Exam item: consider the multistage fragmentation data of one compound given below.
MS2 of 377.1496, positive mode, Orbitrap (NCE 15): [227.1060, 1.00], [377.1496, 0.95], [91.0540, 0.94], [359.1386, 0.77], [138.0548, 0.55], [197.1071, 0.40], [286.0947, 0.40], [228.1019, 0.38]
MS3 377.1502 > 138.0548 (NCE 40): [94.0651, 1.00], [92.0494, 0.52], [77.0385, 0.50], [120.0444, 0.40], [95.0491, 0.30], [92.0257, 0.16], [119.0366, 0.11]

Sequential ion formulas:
C22H21N2O4+ -(C15H13NO2)-> C7H8NO2+
Adduct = [M+H]+
Formula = C22H20N2O4
Smiles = COc1cccc(C=NNc2ccccc2C(=O)O)c1OCc1ccccc1
